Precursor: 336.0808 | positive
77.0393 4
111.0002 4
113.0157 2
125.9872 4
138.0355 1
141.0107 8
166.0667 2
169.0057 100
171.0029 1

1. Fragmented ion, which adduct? [M+H]+
2. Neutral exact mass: 335.0724
3. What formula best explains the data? C17H15ClFNO3
4. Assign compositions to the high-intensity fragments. 169.0057 C8H6ClO2+, 141.0107 C7H6ClO+, 125.9872 C6H3ClO+
5. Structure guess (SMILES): COc1ccc(C(=O)N2CC(C)Oc3cc(F)ccc32)cc1Cl
6. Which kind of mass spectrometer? Bruker timsTOF Pro 2
7. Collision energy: 40 eV
8. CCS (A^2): 175.3
